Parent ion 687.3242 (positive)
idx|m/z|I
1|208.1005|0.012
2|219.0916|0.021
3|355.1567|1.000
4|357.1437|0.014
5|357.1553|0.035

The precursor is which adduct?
[2M+Na]+
Exact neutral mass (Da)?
332.1671
Give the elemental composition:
C17H24N4OS
Which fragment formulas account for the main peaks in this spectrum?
355.1567 C17H24N4NaOS+
Structure, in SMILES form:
Cc1nc(C2CCCN(C(=O)CCCn3cccn3)C2)sc1C
So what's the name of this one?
1-[3-(4,5-dimethyl-1,3-thiazol-2-yl)piperidin-1-yl]-4-(1H-pyrazol-1-yl)butan-1-one
Instrument:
Bruker timsTOF Pro 2
Energy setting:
60 eV
CCS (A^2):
257.5
